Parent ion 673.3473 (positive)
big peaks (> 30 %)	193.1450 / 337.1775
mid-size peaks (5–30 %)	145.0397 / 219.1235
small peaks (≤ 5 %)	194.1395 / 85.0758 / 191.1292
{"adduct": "[2M+H]+", "neutral_mass": "336.1699", "formula": "C18H20N6O", "fragments": "337.1775 C18H21N6O+; 219.1235 C11H15N4O+; 193.1450 C10H17N4+; 145.0397 C8H5N2O+", "smiles": "O=C(c1n[nH]c2ccccc12)N1CCC(c2nnc3n2CCC3)CC1", "instrument": "Bruker timsTOF Pro 2", "collision_energy": "60 eV", "ccs": "251.3"}
